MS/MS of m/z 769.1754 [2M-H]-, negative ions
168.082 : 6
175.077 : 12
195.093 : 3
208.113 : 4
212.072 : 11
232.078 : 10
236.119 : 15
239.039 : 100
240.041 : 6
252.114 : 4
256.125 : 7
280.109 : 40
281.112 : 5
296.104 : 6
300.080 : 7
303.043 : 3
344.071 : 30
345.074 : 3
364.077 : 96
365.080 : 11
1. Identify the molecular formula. C16H17F2N3O4S
2. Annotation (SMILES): Cc1[nH]nc(C(F)F)c1NS(=O)(=O)c1cc(C(=O)O)cc2c1CCCC2
3. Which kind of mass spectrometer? Bruker timsTOF Pro 2
4. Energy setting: 60 eV
5. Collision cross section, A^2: 255.6
